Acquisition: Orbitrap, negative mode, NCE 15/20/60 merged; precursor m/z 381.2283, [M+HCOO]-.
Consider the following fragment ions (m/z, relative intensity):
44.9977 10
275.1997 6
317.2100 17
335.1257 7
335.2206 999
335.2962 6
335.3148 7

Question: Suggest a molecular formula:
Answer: C20H32O4
Question: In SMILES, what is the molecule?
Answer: CC1(C(=O)O)CCCC2(C)C(CCC(C)CC(=O)O)C(=C)CCC12
Question: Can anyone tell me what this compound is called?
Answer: Dihydroagathic acid
Question: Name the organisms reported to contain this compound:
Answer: Pinus sylvestris, Pinus merkusii, Pinus nigra, Juniperus formosana and 6 more
